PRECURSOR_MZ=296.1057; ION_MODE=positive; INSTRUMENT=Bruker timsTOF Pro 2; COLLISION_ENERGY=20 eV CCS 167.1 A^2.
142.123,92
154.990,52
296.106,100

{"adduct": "[M+H]+", "candidate_formulas": "C15H18ClNO3 (+3.1 ppm), C14H18NO4P (+3.7 ppm), C21H13NO (-4.4 ppm), C9H19ClN5O2P (+6.6 ppm); 36 CHNOPSFCl formulas within 10 ppm", "formula": "C15H18ClNO3", "fragments": "154.990 C7H4ClO2+, 142.123 C8H16NO+", "groups": "amide; phenol; benzene ring; pyrrolidine; aryl chloride", "smiles": "C12COCC1N(C(=O)c1ccc(Cl)cc1O)CC2(C)C", "name": "rac-2-[(3aR,6aS)-3,3-dimethyl-hexahydro-1H-furo[3,4-b]pyrrole-1-carbonyl]-5-chlorophenol"}
